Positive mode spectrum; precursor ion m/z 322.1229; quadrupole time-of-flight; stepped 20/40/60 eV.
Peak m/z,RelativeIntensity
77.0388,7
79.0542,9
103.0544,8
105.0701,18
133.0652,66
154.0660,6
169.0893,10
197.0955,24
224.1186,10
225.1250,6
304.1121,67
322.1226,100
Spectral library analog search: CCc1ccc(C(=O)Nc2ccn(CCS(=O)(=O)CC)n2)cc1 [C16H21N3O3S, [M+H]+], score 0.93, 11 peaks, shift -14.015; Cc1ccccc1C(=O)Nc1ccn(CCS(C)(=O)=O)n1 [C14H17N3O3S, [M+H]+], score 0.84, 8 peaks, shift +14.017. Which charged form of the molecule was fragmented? [M+H]+. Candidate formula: C15H19N3O3S. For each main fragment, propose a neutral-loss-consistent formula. 304.1121 C15H18N3O2S+; 133.0652 C9H9O+; 105.0701 C8H9+. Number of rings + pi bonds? 8. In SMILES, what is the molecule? CCc1ccc(C(=O)Nc2ccn(CCS(C)(=O)=O)n2)cc1. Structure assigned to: 4-ethyl-N-[1-(2-methanesulfonylethyl)-1H-pyrazol-3-yl]benzamide.
